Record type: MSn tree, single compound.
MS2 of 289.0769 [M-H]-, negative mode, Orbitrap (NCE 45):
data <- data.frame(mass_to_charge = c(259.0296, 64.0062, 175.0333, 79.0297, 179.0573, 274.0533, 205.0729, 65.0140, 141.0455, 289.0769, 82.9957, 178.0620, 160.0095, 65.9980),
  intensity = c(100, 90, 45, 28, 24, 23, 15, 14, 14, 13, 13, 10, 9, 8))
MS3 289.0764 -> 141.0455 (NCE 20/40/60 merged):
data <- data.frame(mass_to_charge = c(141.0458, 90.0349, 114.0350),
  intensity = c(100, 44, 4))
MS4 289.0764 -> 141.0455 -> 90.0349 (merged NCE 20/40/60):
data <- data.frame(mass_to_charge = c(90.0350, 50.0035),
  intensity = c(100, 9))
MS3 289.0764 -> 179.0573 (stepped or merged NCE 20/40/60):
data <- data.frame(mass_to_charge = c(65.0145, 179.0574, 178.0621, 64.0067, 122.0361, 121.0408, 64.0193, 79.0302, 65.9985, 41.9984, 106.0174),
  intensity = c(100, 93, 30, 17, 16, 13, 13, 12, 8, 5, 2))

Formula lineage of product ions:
C13H13N4O2S- -(C6H6S)-> C7H7N4O2-
FORMULA	C13H14N4O2S
NAME	1,3-dimethyl-2,4-dioxo-6-{[1-(thiophen-3-yl)ethyl]amino}-1,2,3,4-tetrahydropyrimidine-5-carbonitrile
SMILES	CC(Nc1c(C#N)c(=O)n(C)c(=O)n1C)c1ccsc1
